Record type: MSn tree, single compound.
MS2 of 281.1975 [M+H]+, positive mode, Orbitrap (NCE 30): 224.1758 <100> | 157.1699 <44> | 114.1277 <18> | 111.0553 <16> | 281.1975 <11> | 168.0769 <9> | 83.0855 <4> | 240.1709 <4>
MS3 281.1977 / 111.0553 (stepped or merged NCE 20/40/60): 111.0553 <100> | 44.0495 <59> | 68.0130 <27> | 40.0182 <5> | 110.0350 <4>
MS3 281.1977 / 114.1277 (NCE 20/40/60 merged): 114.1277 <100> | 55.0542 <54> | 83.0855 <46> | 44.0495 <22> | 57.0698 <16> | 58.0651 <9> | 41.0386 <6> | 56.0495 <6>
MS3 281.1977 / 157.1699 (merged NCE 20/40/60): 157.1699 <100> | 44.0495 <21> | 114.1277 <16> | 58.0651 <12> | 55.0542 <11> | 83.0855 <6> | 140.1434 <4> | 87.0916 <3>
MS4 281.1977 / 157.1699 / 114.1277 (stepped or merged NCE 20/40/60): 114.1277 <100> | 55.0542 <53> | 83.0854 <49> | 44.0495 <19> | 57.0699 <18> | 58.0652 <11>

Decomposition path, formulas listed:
C14H25N4O2+, minus C9H18N2O gives C5H7N2O+
C14H25N4O2+, minus C7H9N3O2 gives C7H16N+
C14H25N4O2+, minus C5H4N2O2 gives C9H21N2+, minus C2H5N gives C7H16N+
Elemental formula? C14H24N4O2. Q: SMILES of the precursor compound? Cc1nonc1CC(=O)N1CCN(C)CC1CC(C)C. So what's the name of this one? 2-(4-methyl-1,2,5-oxadiazol-3-yl)-1-[4-methyl-2-(2-methylpropyl)piperazin-1-yl]ethan-1-one.
